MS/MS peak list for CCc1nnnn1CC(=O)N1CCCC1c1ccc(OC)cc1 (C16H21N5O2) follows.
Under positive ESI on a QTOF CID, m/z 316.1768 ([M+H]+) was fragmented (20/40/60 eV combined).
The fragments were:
70.0653(0.57) <C4H8N+>
77.0387(0.13) <C6H5+>
91.0544(0.30) <C7H7+>
97.0761(0.10)
103.0541(0.07) <C8H7+>
107.0493(0.11) <C7H7O+>
121.0650(0.86) <C8H9O+>
128.0619(0.08) <C10H8+>
129.0696(0.11) <C10H9+>
131.0493(0.12) <C9H7O+>
135.0442(0.09)
136.0760(0.13) <C8H10NO+>
144.0569(0.08)
146.0725(0.20)
161.0960(0.85) <C11H13O+>
176.1068(0.09) <C11H14NO+>
204.1018(0.10) <C12H14NO2+>
218.1179(0.48) <C13H16NO2+>
273.1603(0.28)
316.1774(1.00) <C16H22N5O2+>
CCS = 177.5
